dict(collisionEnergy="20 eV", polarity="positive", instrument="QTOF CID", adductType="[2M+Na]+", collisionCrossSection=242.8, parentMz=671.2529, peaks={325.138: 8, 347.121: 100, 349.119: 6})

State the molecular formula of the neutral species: C16H21FN2O2S.
